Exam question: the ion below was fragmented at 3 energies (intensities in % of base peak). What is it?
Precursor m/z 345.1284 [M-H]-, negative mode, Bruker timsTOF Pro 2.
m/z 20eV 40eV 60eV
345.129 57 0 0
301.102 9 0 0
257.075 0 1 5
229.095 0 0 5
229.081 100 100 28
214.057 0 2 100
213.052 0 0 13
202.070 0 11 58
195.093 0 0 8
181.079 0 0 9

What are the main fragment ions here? 229.081 C13H13N2S-, 202.070 C12H12NS-. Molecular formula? C18H22N2O3S. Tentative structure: O=C(Nc1nc(-c2ccc3c(c2)CCC3)c(C)s1)C(C)(O)C(C)O.
